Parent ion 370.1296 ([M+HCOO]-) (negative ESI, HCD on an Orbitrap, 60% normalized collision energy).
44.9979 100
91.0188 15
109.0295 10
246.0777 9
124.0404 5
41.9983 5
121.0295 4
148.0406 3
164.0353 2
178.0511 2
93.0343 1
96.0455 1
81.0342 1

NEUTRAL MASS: 325.1314
FORMULA: C19H19NO4
DIAGNOSTIC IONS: 41.9983 = cyanate
GROUPS: amide, alcohol, benzene ring
SMILES: O=C(NCC(O)(c1ccccc1)C1CC1)c1ccc2c(c1)OCO2
